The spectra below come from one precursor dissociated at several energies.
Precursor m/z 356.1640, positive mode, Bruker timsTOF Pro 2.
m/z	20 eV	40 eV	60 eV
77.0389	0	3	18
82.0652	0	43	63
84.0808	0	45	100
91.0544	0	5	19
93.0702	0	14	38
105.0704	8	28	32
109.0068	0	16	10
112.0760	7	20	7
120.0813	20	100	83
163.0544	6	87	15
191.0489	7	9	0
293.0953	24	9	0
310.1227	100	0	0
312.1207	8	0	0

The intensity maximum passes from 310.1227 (C14H20N3O3S+) at low energy to 84.0808 (C5H10N+) at high energy.
Which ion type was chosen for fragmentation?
[M+H]+
Which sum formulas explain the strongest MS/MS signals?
310.1227 C14H20N3O3S+, 293.0953 C14H17N2O3S+, 120.0813 C8H10N+, 112.0760 C6H10NO+, 109.0068 CH5N2O2S+, 105.0704 C8H9+, 93.0702 C7H9+, 91.0544 C7H7+
Identify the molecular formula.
C16H25N3O4S
Identify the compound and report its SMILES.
CCOCc1ccccc1CNC(=O)C1CCN(S(N)(=O)=O)CC1
